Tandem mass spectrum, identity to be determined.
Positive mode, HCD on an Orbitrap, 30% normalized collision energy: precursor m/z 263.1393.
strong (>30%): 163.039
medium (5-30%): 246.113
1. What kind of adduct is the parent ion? [M+H]+
2. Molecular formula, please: C14H18N2O3
3. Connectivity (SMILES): COC(=O)c1ccc(C(=O)N2CCC(N)CC2)cc1
